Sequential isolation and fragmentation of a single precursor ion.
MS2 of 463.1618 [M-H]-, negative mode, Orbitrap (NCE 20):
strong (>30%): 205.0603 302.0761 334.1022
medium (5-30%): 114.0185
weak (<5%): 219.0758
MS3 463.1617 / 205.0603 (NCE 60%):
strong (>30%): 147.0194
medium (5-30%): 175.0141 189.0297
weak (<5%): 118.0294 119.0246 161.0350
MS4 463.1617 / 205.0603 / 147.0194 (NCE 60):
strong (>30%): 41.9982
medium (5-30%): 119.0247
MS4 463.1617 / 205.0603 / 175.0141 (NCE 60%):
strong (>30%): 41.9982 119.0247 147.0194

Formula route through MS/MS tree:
C24H23N4O6-, minus C14H14N2O3 gives C10H9N2O3-, minus C3H6O gives C7H3N2O2-
C24H23N4O6-, minus C14H14N2O3 gives C10H9N2O3-, minus C2H6 gives C8H3N2O3-
Molecular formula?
C24H24N4O6
Which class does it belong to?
Organic acids and derivatives / Carboxylic acids and derivatives
Which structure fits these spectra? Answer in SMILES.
COC(=O)C(Cc1c[nH]c2ccccc12)NC(=O)Cn1cnc2cc(OC)c(OC)cc2c1=O
